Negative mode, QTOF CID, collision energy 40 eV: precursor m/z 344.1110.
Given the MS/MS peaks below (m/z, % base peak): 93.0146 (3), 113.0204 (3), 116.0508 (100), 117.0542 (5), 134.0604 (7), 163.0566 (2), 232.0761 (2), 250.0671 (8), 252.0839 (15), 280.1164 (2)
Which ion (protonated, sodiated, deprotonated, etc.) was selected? [M-H]-
What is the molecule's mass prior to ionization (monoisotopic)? 345.1176
Elemental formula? C19H17F2NO3
Any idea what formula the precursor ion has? C19H16F2NO3-
Predicted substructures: carboxylic acid, amide, benzene ring, aryl fluoride
Candidate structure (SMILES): OC(=O)Cc1cccc(C(=O)NC2(c3c(F)cccc3F)CCC2)c1
